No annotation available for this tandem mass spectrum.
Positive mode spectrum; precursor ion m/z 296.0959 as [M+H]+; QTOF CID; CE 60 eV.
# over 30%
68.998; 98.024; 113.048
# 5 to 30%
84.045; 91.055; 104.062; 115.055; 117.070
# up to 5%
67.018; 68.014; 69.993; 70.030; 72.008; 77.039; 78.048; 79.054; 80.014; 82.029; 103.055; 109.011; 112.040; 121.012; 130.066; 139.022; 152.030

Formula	C14H17NO4S
Name	3-methoxy-5-{[4-(propan-2-yl)benzenesulfonyl]methyl}-1,2-oxazole
Smiles	c1cc(C(C)C)ccc1S(=O)(=O)Cc1cc(OC)no1
